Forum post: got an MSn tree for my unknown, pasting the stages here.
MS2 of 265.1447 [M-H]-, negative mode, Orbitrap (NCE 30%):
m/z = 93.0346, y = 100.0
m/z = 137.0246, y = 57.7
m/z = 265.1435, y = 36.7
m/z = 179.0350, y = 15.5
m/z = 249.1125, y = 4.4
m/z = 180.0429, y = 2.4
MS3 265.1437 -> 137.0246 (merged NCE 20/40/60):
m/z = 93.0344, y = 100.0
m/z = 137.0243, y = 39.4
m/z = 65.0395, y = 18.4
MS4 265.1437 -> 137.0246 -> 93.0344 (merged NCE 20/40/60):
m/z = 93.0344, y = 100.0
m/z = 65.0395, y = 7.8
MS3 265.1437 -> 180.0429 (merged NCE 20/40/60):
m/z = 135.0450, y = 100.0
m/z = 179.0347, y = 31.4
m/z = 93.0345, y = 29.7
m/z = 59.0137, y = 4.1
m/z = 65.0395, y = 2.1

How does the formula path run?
C15H21O4- -(C8H16O)-> C7H5O3- -(CO2)-> C6H5O-
C15H21O4- -(C6H13)-> C9H8O4-
Q: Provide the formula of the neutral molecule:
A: C15H22O4
Q: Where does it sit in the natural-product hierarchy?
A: Terpenoids > Sesquiterpenoids > Bisabolane sesquiterpenoids
Q: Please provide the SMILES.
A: CC(C)CCCC(C)(O)c1ccc(C(=O)O)cc1O
Q: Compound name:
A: S-Sydonic acid
